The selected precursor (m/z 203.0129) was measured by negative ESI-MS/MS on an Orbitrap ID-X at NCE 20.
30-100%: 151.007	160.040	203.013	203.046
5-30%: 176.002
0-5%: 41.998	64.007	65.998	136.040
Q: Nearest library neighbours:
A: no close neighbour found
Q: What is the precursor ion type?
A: [M-H]-
Q: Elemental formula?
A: C9H5ClN4
Q: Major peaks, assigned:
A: 176.002 C8H3ClN3-; 151.007 C7H4ClN2-
